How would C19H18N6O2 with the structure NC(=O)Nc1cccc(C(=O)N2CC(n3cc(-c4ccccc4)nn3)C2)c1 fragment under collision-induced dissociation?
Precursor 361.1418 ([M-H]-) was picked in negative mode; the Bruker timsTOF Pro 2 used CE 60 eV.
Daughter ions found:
big peaks (above 30% of base peak):
116.0505 [C8H6N-]
mid-size peaks (5-30%):
91.0435 [C6H5N-], 89.0405 [C7H5-]
small peaks (below 5%):
173.1326, 272.0664
CCS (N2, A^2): 186.0
